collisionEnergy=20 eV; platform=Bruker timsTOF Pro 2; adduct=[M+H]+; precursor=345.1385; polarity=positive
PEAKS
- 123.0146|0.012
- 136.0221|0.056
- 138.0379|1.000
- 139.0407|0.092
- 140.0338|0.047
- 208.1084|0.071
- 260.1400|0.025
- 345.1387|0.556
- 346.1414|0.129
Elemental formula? C17H20N4O2S
What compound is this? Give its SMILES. n1ccsc1C(NC(=O)c1cc(N2CCOCC2)ccn1)C1CC1
State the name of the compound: N-[cyclopropyl(1,3-thiazol-2-yl)methyl]-4-(morpholin-4-yl)pyridine-2-carboxamide
